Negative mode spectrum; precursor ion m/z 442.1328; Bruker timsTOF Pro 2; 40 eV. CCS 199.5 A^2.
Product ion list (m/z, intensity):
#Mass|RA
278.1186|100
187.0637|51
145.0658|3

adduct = [M+HCOO]-
formula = C22H23NO4S
rdbe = 12
groups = amide, sulfone, benzene ring, furan
smiles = Cc1ccc2occ(CC(=O)N(Cc3ccccc3)C3CCS(=O)(=O)C3)c2c1
